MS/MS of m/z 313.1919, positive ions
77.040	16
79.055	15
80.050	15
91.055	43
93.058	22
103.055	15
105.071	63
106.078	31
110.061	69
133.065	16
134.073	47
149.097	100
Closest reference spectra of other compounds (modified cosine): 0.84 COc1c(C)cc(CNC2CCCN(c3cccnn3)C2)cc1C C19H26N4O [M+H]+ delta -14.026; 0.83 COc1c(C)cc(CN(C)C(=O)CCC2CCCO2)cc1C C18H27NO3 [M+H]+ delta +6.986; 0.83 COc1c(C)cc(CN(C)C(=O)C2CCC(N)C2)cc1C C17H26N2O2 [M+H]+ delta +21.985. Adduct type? [M+H]+. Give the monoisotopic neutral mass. 312.1838. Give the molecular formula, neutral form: C19H24N2O2. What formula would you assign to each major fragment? 149.097 C10H13O+; 110.061 C6H8NO+; 105.071 C8H9+. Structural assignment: COc1c(C)cc(CNC2CCOC2c2cccnc2)cc1C. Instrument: Bruker timsTOF Pro 2. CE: 60 eV. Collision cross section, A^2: 168.1.
